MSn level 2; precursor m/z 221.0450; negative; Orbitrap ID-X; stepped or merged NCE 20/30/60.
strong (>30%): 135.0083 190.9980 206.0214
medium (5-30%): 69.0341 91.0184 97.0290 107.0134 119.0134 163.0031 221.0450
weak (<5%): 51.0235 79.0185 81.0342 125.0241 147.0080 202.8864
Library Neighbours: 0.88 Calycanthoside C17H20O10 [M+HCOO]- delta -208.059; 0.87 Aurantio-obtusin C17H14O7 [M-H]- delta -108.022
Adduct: [M-H]-
Neutral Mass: 222.0528
Candidate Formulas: C9H12F2O2S (-1.5 ppm), C11H10O5 (-2.5 ppm), C12H11FOS (+3.7 ppm); 6 CHNOPSFCl formulas within 5 ppm
Formula: C11H10O5
Fragments: 206.0214 C10H6O5-, 190.9980 C9H3O5-, 163.0031 C8H3O4-
Class: Coumarins and derivatives / Hydroxycoumarins
Name: Isofraxidin
Smiles: COc1cc2ccc(=O)oc2c(OC)c1O
